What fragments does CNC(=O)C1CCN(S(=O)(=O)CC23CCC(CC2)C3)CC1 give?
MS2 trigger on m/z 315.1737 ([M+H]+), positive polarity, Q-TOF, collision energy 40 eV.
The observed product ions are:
65.039(4.5) <C5H5+>|67.054(58.7) <C5H7+>|79.054(3.1) <C6H7+>|81.070(18.5) <C6H9+>|82.065(8.7) <C5H8N+>|107.086(3.3) <C8H11+>|109.102(100.0) <C8H13+>|112.022(6.4) <C5H6NS+>|112.076(5.5) <C6H10NO+>|141.103(2.2) <C7H13N2O+>|220.170(3.8)
CCS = 174.5
